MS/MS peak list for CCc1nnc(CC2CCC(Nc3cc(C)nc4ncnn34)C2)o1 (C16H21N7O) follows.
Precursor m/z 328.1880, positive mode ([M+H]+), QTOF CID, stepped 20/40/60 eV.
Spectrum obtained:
+ [<5%] at m/z 67.055.
++ [5-30%] at m/z 108.056, 109.051, 113.071, 179.118.
+++ [>30%] at m/z 150.078, 328.190.
